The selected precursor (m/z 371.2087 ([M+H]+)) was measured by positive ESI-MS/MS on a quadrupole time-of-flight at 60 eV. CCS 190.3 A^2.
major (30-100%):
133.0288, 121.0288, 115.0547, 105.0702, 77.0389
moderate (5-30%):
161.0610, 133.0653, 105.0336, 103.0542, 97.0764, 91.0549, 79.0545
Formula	C20H26N4O3
Smiles	C(C)(c1nc(CC)no1)N1CCN(C(=O)c2ccccc2OCC=C)CC1
